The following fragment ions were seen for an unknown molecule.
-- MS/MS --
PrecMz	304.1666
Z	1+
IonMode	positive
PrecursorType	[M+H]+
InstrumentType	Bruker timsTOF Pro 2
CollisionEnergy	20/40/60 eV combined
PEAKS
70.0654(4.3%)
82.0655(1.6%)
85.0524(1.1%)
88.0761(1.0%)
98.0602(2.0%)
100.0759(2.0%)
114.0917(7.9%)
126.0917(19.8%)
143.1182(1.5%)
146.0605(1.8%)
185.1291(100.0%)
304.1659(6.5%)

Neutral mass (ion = [M+H]+): 304.1666 - 1.0073 = 303.1593 Da.
22 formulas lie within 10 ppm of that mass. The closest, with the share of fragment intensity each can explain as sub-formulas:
C13H22FN3O4 -0.4 ppm, 99%
C16H21N3O3 +3.4 ppm, 100%
C10H22N7O2P +6.8 ppm, 99%
The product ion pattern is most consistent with C16H21N3O3 (mass error +3.4 ppm, RDBE 8).
Main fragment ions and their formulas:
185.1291 C9H17N2O2+, loss of C7H5NO
126.0917 C7H12NO+, loss of C9H10N2O2
114.0917 C6H12NO+, loss of C10H10N2O2
70.0654 C4H8N+, loss of C12H14N2O3
Product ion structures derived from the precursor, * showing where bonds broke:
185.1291 *C(C)N1CCOC(CNC(C)=O)C1
126.0917 *CC1CN(C(*)C)CCO1
114.0917 *C1CN(C(*)C)CCO1
The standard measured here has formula C16H21N3O3 and structure CC(=O)NCC1CN(C(C)c2nc3ccccc3o2)CCO1.
